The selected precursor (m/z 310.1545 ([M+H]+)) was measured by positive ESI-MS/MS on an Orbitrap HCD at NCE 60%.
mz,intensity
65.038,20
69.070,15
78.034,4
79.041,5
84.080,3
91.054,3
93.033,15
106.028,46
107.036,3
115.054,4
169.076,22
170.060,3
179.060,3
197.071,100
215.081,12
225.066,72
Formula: C18H19N3O2
Groups: amide, benzene ring, pyridine, piperidine
Smiles: O=C(Nc1cccc(C(=O)N2CCCCC2)c1)c1ccncc1
Name: N-[3-(1-piperidinylcarbonyl)phenyl]isonicotinamide
